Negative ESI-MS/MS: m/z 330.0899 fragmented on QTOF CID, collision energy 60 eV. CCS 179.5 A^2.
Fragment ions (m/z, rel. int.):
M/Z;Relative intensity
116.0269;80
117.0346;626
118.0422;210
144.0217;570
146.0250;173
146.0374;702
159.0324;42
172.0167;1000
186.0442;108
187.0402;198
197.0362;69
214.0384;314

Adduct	[M-H]-
Formula	C16H17N3O3S
Smiles	s1c(CCC)nnc1NC(=O)Cc1coc2ccc(OC)cc12
Name	2-(5-methoxy-1-benzofuran-3-yl)-N-(5-propyl-1,3,4-thiadiazol-2-yl)acetamide
